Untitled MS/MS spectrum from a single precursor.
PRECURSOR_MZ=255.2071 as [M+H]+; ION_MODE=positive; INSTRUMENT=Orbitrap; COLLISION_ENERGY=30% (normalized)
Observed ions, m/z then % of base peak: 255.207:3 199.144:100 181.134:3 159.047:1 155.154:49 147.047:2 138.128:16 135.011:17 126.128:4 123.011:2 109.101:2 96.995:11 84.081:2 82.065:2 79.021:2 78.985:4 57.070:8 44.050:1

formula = C14H26N2O2
smiles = C1(CC2CN(C(=O)OC(C)(C)C)C2)CCNCC1
